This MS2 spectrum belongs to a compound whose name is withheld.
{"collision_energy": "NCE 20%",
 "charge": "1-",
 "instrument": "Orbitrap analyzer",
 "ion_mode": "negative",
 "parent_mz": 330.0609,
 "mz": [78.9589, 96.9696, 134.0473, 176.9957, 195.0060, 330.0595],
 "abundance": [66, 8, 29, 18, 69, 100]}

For [M-H]- the neutral molecule weighs 330.0609 + 1.0073 = 331.0682.
Mass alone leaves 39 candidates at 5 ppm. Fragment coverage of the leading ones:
C10H14N5O6P 0.0 ppm, 100%
C11H14ClN5O5 -0.5 ppm, 100%
C8H16F2N5O3PS +0.7 ppm, 96%
Fragment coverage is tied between C10H14N5O6P and C11H14ClN5O5; the assignment is C10H14N5O6P (0.0 ppm, RDBE 7).
Candidate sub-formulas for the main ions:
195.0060 C5H8O6P-, loss of C5H5N5
176.9957 C5H6O5P-, loss of C5H7N5O
134.0473 C5H4N5-, loss of C5H9O6P; deprotonated adenine
96.9696 H2O4P-, loss of C10H11N5O2; dihydrogen phosphate
78.9589 O3P-, loss of C10H13N5O3; metaphosphate
Substructure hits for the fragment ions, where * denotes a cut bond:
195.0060 *C1CC(O)C(COP(=O)(O)O)O1
134.0473 *n1cnc2c(N)ncnc21
96.9696 *OP(=O)(O)O
78.9589 *P(=O)(O)O
Output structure OP(=O)(O)OCC1OC(n2cnc3c(N)ncnc32)CC1O, formula C10H14N5O6P.
Biosynthetic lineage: Carbohydrates; Nucleosides
Taxonomic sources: Homo sapiens, Escherichia coli
